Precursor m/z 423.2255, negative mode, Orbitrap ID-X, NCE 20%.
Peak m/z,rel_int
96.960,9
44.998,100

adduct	[M+HCOO]-
formula	C19H30N4O4
precursor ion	C20H31N4O6-
fragments	44.998 CHO2-
smiles	CCC(=O)N1CC2OC(=O)N(C3CCN(CC(=O)N(C)C4CC4)CC3)C2C1
